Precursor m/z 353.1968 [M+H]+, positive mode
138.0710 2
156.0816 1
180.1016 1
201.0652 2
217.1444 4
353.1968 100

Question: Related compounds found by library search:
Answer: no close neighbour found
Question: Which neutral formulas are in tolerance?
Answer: C20H32OS2 (+0.2 ppm), C17H28ClF3N2 (+0.6 ppm), C20H24N4O2 (-1.1 ppm), C13H24N10S (-3.1 ppm); 20 CHNOPSFCl formulas within 5 ppm
Question: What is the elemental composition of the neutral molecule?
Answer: C20H24N4O2
Question: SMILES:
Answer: c1nc(N2CCCC2)cc(N2CCCC2c2ccc3c(c2)OCCO3)n1
Question: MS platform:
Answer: Orbitrap ID-X
Question: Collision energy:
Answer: NCE 20
